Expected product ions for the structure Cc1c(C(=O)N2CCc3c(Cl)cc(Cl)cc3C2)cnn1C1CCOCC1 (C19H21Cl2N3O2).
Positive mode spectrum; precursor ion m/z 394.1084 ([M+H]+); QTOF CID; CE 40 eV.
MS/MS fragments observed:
109.040; 1000 / 310.051; 430 / 193.098; 346 / 227.998; 179 / 184.993; 130 / 322.051; 117 / 193.030; 97 / 121.040; 84 / 67.055; 54 / 202.020; 54 / 200.004; 52 / 111.056; 47
Collision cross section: 198.0
